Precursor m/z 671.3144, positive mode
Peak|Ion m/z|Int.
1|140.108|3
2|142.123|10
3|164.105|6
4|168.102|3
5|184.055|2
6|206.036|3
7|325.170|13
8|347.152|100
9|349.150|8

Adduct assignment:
[2M+Na]+
Write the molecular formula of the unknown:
C15H24N4O2S
Fragment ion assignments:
164.105 C8H15NNaO+, 142.123 C8H16NO+
Elucidated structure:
CC(C)c1nnc(CNC(=O)N2CCCC2C2CCCO2)s1
Which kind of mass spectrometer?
Bruker timsTOF Pro 2
Collision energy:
stepped 20/40/60 eV
Collision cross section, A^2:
257.9
